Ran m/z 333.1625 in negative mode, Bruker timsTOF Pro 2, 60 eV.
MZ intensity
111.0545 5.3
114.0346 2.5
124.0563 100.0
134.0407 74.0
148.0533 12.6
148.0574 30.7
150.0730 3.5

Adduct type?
[M-H]-
Determine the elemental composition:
C18H23FN2O3
functional_groups:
carboxylic acid; lactam; tertiary amine; benzene ring; piperidine; aryl fluoride
Any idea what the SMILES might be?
Cc1cc(F)ccc1N1CCCC(N2CCCC(C(=O)O)C2)C1=O
